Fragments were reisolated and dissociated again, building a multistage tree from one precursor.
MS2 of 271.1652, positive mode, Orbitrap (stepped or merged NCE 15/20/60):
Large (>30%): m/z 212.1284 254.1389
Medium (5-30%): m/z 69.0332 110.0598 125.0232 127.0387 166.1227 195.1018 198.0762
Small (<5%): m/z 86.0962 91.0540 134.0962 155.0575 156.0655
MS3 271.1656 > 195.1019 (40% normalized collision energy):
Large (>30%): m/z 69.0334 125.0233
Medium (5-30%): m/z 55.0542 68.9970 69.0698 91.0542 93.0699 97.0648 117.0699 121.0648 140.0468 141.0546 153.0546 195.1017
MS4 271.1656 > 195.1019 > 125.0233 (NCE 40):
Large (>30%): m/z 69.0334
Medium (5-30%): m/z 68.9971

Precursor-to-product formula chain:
C13H23N2O4+ -(C2H8N2O)-> C11H15O3+ -(C5H10)-> C6H5O3+
1. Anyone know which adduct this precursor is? [M+NH4]+
2. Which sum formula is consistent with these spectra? C13H19NO4
3. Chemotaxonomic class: Organoheterocyclic compounds > Pyrans > Pyranones and derivatives
4. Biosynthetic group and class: Polyketides > Cyclic polyketides
5. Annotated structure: CCC(C)C(NC(C)=O)c1cc(OC)cc(=O)o1
6. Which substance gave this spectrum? Campyrone A
